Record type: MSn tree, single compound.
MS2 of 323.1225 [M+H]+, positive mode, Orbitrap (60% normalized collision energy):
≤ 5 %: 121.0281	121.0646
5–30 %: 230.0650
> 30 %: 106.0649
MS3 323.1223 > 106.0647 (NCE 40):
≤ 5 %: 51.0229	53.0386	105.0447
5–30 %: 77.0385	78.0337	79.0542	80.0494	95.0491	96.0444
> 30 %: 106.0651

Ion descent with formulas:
C14H14F3N6+ -(C7H6F3N5)-> C7H8N+
{"formula": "C14H13F3N6", "smiles": "CN(CCc1ccncc1)c1ccc2nnc(C(F)(F)F)n2n1", "name": "N-methyl-N-[2-(pyridin-4-yl)ethyl]-3-(trifluoromethyl)-[1,2,4]triazolo[4,3-b]pyridazin-6-amine"}
